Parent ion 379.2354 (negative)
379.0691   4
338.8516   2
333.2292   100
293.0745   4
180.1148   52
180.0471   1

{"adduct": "[M+HCOO]-", "neutral_mass": "334.2369", "candidate_formulas": "C18H30N4O2 (+1.0 ppm), C15H31FN4O3 (-2.5 ppm), C17H35ClN2O2 (-4.5 ppm), C14H26N10 (+9.0 ppm), C13H28F2N8 (-9.9 ppm); 14 CHNOPSFCl formulas within 10 ppm", "formula": "C18H30N4O2", "smiles": "Cc1n[nH]c(C)c1CC(C)C(=O)NCCC(=O)N1CCCCC1C", "instrument": "Bruker timsTOF Pro 2", "collision_energy": "20 eV", "ccs": "188.5"}
